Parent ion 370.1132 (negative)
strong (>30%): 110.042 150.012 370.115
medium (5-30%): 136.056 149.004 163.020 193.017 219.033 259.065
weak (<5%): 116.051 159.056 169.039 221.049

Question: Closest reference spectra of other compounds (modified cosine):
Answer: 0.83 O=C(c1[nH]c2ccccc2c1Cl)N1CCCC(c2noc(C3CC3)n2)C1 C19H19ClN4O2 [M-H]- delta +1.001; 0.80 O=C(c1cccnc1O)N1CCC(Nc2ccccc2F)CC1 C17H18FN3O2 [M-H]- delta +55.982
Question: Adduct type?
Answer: [M-H]-
Question: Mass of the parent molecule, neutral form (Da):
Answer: 371.1201
Question: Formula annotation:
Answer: C20H19ClFN3O
Question: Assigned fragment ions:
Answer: 259.065 C14H12ClN2O-; 219.033 C11H8ClN2O-; 193.017 C9H6ClN2O-; 150.012 C8H5ClN-; 110.042 C6H5FN-
Question: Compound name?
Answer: 1-(3-chloro-1H-indole-2-carbonyl)-N-(4-fluorophenyl)piperidin-4-amine
Question: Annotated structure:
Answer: O=C(c1[nH]c2ccccc2c1Cl)N1CCC(Nc2ccc(F)cc2)CC1
Question: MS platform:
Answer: Bruker timsTOF Pro 2
Question: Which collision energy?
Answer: 40 eV
Question: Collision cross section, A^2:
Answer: 189.8
